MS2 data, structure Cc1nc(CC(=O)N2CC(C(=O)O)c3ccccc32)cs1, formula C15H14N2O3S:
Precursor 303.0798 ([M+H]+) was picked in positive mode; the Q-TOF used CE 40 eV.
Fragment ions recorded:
strong (>30%): 112.0222 118.0658
medium (5-30%): 70.9959 140.0176 190.0502
weak (<5%): 91.0552
CCS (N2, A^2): 169.1
